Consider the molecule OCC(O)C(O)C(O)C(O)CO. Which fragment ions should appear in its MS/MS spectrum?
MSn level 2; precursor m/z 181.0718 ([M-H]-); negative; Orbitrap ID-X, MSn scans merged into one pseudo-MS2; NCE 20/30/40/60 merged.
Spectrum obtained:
181.0715 (999, C6H13O6-), 59.0134 (861, C2H3O2-), 71.0134 (682, C3H3O2-), 89.0240 (634, C3H5O3-), 101.0241 (530, C4H5O3-), 55.0187 (316, C3H3O-), 73.0291 (269, C3H5O2-), 44.9979 (182)
